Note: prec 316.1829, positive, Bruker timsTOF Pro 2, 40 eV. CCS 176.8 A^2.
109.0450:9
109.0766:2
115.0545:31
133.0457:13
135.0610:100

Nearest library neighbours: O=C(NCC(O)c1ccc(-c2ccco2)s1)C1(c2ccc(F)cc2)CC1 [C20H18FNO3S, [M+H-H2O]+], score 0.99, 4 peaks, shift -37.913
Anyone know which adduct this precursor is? [M+H]+
Best-fit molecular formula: C18H22FN3O
Write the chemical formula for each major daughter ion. 135.0610 C9H8F+; 133.0457 C9H6F+; 115.0545 C9H7+
Which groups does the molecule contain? secondary amine; benzene ring; imidazole; aryl fluoride
Predicted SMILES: CCn1ccnc1C1OCCC1NCC=Cc1ccc(F)cc1
